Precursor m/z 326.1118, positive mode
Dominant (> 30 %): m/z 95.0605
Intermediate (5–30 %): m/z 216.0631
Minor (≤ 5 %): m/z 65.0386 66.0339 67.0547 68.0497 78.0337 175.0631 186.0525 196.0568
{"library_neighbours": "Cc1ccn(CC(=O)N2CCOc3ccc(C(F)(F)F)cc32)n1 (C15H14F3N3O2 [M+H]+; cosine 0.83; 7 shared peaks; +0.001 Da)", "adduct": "[M+H]+", "candidate_formulas": "C15H14F3N3O2 (+2.2 ppm), C15H17F2N3OS (-4.7 ppm), C18H11N7 (-9.4 ppm); 59 CHNOPSFCl formulas within 10 ppm", "formula": "C15H14F3N3O2", "rdbe": "9", "groups": "amide, benzene ring, pyrazole, trifluoromethyl", "smiles": "Cc1ccn(CC(=O)N2CCOc3c2cccc3C(F)(F)F)n1", "name": "2-(3-methyl-1H-pyrazol-1-yl)-1-[8-(trifluoromethyl)-3,4-dihydro-2H-1,4-benzoxazin-4-yl]ethan-1-one", "instrument": "Bruker timsTOF Pro 2", "collision_energy": "40 eV", "ccs": "172.1"}
